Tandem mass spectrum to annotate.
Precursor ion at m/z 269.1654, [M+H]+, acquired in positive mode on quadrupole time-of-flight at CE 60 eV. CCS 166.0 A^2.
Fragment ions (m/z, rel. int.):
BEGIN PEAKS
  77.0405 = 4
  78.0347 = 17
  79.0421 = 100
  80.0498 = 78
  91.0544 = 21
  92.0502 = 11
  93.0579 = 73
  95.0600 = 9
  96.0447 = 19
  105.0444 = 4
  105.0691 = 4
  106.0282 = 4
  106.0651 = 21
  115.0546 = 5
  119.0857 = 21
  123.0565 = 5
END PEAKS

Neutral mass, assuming [M+H]+: 269.1654 - 1.0073 = 268.1581 Da.
Q: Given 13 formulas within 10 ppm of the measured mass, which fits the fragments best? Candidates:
C17H20N2O +2.1 ppm, 99%
C14H21FN2O2 -2.2 ppm, 99%
C10H17FN8 +7.8 ppm, 93%
Parsimony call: C17H20N2O (+2.1 ppm, RDBE 9) beats C14H21FN2O2, which covers the fragments equally but needs more heteroatom kinds.
With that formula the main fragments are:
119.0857 C9H11+, loss of C8H10N2O
115.0546 C9H7+, loss of C8H14N2O
95.0600 C5H7N2+, loss of C12H14O
91.0544 C7H7+, loss of C10H14N2O; benzyl/tropylium
80.0498 C5H6N+, loss of C12H15NO
79.0421 C5H5N+, loss of C12H16NO
78.0347 C5H4N+, loss of C12H17NO
Fragmentation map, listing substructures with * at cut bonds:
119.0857 *Cc1ccc(C)cc1C
80.0498 *c1ccncc1
79.0421 *c1ccncc1
78.0347 *c1ccncc1
Output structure Cc1ccc(CCCNC(=O)c2ccncc2)c(C)c1, formula C17H20N2O.
